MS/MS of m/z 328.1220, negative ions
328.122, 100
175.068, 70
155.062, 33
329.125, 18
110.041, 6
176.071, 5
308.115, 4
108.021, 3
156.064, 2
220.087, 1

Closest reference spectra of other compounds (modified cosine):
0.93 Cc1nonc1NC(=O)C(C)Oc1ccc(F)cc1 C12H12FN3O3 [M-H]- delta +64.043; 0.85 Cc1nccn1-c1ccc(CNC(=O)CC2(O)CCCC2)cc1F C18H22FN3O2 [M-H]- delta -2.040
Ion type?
[M-H]-
Neutral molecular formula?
C16H16FN5O2
Proposed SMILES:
Cc1c(C(=O)Nc2cnn(CCO)c2)cnn1-c1ccccc1F
Which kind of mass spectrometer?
Bruker timsTOF Pro 2
CE:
20 eV
Collision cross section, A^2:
185.1
